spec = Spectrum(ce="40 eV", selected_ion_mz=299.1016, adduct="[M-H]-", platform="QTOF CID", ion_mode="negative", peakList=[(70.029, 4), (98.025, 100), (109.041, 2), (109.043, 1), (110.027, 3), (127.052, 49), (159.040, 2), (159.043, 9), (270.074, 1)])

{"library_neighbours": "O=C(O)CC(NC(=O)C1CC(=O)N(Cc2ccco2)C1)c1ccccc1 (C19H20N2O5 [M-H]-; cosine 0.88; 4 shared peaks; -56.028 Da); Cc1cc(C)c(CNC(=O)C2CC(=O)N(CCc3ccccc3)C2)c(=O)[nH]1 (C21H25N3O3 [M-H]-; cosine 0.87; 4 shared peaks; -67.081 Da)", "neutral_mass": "300.1086", "candidate_formulas": "C14H15F3N2O2 (+1.0 ppm), C16H19ClF2O (-1.2 ppm), C9H13FN8O3 (-2.0 ppm), C12H20N4OS2 (+3.4 ppm); 43 CHNOPSFCl formulas within 10 ppm", "formula": "C14H15F3N2O2", "fragments": "159.043 C8H6F3-; 127.052 C5H7N2O2-; 98.025 C4H4NO2-", "name": "N-{[2-methyl-4-(trifluoromethyl)phenyl]methyl}-5-oxopyrrolidine-3-carboxamide", "smiles": "Cc1cc(C(F)(F)F)ccc1CNC(=O)C1CNC(=O)C1"}
